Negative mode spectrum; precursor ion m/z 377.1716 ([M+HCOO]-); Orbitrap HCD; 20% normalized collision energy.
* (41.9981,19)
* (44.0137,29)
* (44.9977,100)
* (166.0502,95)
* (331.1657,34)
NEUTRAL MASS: 332.1736
FORMULA: C18H24N2O4
RDBE: 8
GROUPS: alcohol, urea, benzene ring, furan
SMILES: CCCCOc1ccc(NC(=O)NCCC(O)c2ccoc2)cc1
